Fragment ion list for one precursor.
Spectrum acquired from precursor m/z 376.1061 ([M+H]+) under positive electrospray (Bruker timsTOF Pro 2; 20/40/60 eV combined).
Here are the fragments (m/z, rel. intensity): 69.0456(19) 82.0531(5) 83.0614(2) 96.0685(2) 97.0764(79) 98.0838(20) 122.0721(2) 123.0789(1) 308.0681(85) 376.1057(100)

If [M+H]+ is correct, the neutral compound is 376.1061 - 1.0073 = 375.0988 Da.
Mass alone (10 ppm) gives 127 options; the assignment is C14H16F3N5O2S, error +3.0 ppm, RDBE 8.
Proposed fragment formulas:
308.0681 C11H13F3N3O2S+, loss of C3H4N2
98.0838 C5H10N2+, loss of C9H7F3N3O2S
97.0764 C5H9N2+, loss of C9H8F3N3O2S
82.0531 C4H6N2+, loss of C10H11F3N3O2S
69.0456 C3H5N2+, loss of C11H12F3N3O2S
Substructures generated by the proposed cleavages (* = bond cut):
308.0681 *C1CN(S(=O)(=O)c2ccc(C(F)(F)F)nc2)CCN1C
98.0838 *C1CN(*)CCN1C
97.0764 *C1CN(*)CCN1C
82.0531 *C(*)c1ncc[nH]1
ID: N1(C)CCN(S(=O)(=O)c2ccc(C(F)(F)F)nc2)CC1c1ncc[nH]1  FORMULA: C14H16F3N5O2S
